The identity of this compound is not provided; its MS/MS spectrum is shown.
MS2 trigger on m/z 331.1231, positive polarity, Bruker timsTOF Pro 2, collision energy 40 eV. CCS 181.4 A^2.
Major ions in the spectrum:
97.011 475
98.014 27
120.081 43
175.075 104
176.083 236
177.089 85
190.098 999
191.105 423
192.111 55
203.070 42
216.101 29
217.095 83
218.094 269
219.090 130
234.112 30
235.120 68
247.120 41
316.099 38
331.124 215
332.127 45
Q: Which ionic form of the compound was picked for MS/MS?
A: [M+H]+
Q: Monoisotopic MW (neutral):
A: 330.1150
Q: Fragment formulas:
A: 218.094 C11H12N3O2+, 190.098 C10H12N3O+, 97.011 C5H5S+
Q: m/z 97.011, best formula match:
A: C5H5S+
Q: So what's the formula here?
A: C16H18N4O2S
Q: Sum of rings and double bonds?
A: 10
Q: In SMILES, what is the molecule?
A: Cc1nc2c(c(C)c1CC(=O)NCc1cccs1)c(=O)[nH]n2C
